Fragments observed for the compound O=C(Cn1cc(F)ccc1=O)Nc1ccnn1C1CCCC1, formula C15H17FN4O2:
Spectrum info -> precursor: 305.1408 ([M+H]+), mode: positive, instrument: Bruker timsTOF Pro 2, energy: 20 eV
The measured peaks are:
154.0304 , 999
152.1187 , 234
305.1408 , 171
126.0354 , 41
237.0781 , 38
84.0560 , 35
Ion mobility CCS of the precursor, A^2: 168.7
